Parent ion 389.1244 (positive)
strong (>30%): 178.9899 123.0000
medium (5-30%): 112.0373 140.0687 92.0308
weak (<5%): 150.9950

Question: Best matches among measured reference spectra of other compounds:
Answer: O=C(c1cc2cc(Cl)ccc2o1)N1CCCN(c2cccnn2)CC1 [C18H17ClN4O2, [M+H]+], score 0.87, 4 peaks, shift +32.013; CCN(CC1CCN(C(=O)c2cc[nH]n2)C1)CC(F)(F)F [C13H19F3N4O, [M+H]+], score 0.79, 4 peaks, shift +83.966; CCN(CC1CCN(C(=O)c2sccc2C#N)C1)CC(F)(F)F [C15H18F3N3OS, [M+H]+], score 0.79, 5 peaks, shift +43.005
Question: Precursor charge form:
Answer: [M+H]+
Question: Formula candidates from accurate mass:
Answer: C18H20ClF3N2O2 (+1.5 ppm), C19H13FN8O (-6.5 ppm), C12H23F2N4O4PS (+6.6 ppm); 153 CHNOPSFCl formulas within 10 ppm
Question: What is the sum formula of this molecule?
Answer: C18H20ClF3N2O2
Question: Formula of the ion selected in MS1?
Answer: C18H21ClF3N2O2+
Question: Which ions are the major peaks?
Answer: 178.9899 C9H4ClO2+; 140.0687 C5H9F3N+; 112.0373 C3H5F3N+; 92.0308 C3H4F2N+
Question: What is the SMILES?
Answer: CCN(CC1CCN(C(=O)c2cc3cc(Cl)ccc3o2)C1)CC(F)(F)F
Question: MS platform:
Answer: Bruker timsTOF Pro 2
Question: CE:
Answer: 60 eV
Question: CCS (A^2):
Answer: 185.9
